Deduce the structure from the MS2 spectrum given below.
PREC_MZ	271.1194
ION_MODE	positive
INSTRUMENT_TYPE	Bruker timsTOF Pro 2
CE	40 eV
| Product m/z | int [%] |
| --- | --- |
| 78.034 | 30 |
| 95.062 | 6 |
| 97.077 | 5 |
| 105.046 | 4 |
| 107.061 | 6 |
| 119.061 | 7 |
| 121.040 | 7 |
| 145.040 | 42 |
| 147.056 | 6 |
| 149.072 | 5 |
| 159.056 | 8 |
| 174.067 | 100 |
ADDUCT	[M+H]+
PRECURSOR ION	C14H15N4O2+
FORMULA	C14H14N4O2
RDBE	10
SMILES	O=C1CN(c2cc(=O)n3ccccc3n2)CC2(CC2)N1
